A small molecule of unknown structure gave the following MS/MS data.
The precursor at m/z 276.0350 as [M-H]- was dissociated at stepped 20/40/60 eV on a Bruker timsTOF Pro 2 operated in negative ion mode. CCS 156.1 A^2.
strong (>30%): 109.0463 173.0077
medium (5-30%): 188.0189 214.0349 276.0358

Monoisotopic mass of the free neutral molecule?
277.0420
Formula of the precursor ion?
C10H11FNO5S-
Annotation, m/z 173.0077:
C7H6FO2S-
Which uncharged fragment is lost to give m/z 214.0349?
CH2O3
Which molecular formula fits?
C10H12FNO5S
Substance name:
(2R)-2-(4-fluoro-3-methylbenzenesulfonamido)-3-hydroxypropanoic acid
Which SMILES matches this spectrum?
Cc1cc(S(=O)(=O)NC(CO)C(=O)O)ccc1F
